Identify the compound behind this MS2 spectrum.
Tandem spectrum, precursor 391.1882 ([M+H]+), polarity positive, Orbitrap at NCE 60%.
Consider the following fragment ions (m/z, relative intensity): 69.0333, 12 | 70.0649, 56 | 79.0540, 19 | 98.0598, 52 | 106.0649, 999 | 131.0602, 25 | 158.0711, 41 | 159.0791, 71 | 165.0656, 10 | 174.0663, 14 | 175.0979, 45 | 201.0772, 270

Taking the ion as [M+H]+, the neutral mass is 391.1882 - 1.0073 = 390.1809 Da.
A 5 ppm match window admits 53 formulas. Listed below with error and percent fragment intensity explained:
C21H22N6O2 +1.3 ppm, 100%
C18H23FN6O3 -1.6 ppm, 100%
C19H27N4O3P -3.0 ppm, 100%
Coverage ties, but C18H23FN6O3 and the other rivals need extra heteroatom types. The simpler C21H22N6O2 is right (+1.3 ppm; RDBE 14).
Fragment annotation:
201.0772 C10H9N4O+, loss of C11H14N2O
159.0791 C9H9N3+, loss of C12H14N3O2
106.0649 C7H8N+, loss of C14H15N5O2
98.0598 C5H8NO+, loss of C16H15N5O
70.0649 C4H8N+, loss of C17H15N5O2; pyrrolinium (proline/pyrrolidine immonium)
Hence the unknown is O=C(NCc1ccc(-n2ccnc2)nc1)Nc1ccc(CN2CCCC2=O)cc1, corresponding to C21H22N6O2.
